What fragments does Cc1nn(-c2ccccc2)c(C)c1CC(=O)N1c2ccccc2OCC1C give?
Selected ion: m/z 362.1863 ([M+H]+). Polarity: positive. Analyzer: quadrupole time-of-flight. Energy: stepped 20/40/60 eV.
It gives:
idx peak_mz rel_int ion
1 130.066 5.5 C9H8N+
2 143.072 3.8 C10H9N+
3 144.082 13.7 C10H10N+
4 168.082 2.6 C12H10N+
5 170.089 2.5
6 171.093 2.2 C11H11N2+
7 185.108 65.2 C12H13N2+
8 213.103 3.6 C13H13N2O+
9 362.188 100.0 C22H24N3O2+
